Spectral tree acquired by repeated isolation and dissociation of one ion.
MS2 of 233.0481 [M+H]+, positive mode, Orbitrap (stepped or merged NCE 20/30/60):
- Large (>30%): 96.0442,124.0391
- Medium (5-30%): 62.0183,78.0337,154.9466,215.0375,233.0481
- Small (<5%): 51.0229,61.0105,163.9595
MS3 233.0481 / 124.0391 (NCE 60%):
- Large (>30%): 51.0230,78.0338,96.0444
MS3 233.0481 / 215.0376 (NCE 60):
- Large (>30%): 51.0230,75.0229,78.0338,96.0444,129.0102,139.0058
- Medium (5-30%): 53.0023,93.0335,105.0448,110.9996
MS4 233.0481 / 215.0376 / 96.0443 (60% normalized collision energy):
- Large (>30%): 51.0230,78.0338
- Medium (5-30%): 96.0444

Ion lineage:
C12H10ClN2O+, minus H2O gives C12H8ClN2+
Question: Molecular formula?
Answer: C12H9ClN2O
Question: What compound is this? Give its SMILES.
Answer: c1cccc(C(=O)Nc2cccc(Cl)c2)n1
Question: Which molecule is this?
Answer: 2-picolinic-acid 3-chloroaniline
